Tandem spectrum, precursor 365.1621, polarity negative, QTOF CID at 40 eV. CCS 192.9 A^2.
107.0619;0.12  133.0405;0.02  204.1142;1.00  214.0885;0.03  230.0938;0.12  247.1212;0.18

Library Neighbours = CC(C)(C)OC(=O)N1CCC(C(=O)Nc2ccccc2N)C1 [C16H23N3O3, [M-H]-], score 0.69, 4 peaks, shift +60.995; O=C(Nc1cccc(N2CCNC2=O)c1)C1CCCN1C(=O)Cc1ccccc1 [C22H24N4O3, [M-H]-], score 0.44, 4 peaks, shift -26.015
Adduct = [M-H]-
Formula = C20H22N4O3
Groups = amide; urea; benzene ring; pyrrolidine
Smiles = NC(=O)Nc1cccc(NC(=O)C2CCCN2C(=O)Cc2ccccc2)c1
